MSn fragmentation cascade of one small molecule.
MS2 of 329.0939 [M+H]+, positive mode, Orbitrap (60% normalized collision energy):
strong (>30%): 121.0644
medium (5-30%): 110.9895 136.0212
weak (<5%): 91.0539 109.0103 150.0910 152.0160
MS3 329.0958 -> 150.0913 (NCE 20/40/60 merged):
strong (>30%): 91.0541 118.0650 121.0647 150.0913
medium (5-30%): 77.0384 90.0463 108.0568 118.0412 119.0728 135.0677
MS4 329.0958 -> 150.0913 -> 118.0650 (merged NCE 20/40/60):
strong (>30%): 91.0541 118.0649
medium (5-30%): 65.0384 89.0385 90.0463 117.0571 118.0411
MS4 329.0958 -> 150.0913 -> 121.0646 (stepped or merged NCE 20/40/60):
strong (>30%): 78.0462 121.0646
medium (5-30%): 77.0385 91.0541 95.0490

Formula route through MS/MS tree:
C17H17N2O3S+ -(C8H5NO2S)-> C9H12NO+ -(CH4O)-> C8H8N+
C17H17N2O3S+ -(C8H5NO2S)-> C9H12NO+ -(CH3N)-> C8H9O+
Formula: C17H16N2O3S. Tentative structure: COc1ccc(CC(=O)NCc2cc(-c3cccs3)on2)cc1.
